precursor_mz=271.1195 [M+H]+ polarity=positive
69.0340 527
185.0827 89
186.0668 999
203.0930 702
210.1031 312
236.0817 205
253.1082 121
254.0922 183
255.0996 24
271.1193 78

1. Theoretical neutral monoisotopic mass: 270.1117
2. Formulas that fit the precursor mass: C14H14N4O2 (+2.0 ppm), C9H15ClN8 (+5.2 ppm), C13H18O6 (+7.0 ppm); 21 CHNOPSFCl formulas within 10 ppm
3. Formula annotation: C14H14N4O2
4. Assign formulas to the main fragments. 203.0930 C10H11N4O+, 186.0668 C10H8N3O+, 69.0340 C4H5O+
5. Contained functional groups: amide, benzene ring, pyrazole
6. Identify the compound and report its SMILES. NC(=O)c1ccn(-c2ccccc2NC(=O)C2CC2)n1
7. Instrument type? Bruker timsTOF Pro 2
8. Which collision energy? 20 eV
9. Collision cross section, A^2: 158.0
